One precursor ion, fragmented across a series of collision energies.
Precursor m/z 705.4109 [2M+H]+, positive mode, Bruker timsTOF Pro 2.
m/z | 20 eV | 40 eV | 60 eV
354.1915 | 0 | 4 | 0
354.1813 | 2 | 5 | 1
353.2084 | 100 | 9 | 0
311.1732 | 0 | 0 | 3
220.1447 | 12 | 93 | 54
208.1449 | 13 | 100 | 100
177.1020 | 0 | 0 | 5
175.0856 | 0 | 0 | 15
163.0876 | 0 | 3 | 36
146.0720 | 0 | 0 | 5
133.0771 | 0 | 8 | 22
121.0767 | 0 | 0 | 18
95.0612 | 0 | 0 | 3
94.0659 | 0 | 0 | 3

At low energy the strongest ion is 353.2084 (C19H25N6O+), but at high energy 208.1449 (C11H18N3O+) outgrows it.
Fragments: 353.2084 C19H25N6O+; 220.1447 C12H18N3O+; 208.1449 C11H18N3O+; 163.0876 C9H11N2O+; 133.0771 C8H9N2+; 121.0767 C7H9N2+
Formula: C19H24N6O
Smiles: N1(CC)C(=O)CCC(CNc2nc(C)ccc2C#N)C1c1cnn(C)c1
